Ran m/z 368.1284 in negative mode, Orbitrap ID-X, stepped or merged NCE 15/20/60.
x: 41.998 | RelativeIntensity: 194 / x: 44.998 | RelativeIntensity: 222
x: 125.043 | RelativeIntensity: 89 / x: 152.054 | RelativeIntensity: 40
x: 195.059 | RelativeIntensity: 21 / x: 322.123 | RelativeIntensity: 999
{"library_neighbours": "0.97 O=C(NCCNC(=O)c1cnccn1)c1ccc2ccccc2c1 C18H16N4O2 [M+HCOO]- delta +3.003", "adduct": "[M+HCOO]-", "formula": "C15H21N3O3S", "smiles": "NC(=O)C1(O)CCN(C(=O)c2scnc2C2CCCC2)CC1", "name": "1-(4-cyclopentyl-1,3-thiazole-5-carbonyl)-4-hydroxypiperidine-4-carboxamide"}
